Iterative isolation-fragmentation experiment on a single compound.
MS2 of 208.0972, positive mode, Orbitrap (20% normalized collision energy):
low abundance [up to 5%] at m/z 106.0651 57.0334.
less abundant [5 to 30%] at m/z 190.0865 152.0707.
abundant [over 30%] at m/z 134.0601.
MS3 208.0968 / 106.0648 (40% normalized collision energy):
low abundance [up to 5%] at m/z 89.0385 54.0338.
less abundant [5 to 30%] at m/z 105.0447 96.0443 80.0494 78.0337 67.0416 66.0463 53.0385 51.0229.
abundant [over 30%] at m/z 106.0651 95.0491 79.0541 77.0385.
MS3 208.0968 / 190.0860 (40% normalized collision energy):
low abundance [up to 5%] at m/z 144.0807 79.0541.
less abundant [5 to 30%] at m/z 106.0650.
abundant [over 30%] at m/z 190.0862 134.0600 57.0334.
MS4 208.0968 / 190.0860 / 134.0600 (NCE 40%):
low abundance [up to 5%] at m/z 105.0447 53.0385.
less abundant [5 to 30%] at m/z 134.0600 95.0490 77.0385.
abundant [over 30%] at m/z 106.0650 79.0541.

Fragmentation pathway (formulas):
C11H14NO3+, minus C4H6O3 gives C7H8N+
C11H14NO3+, minus H2O gives C11H12NO2+, minus C3H4O gives C8H8NO+
Question: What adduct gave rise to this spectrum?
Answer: [M+H]+
Question: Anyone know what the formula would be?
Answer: C11H13NO3
Question: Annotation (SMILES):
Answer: CCC(=O)Nc1c(C)cccc1C(=O)O
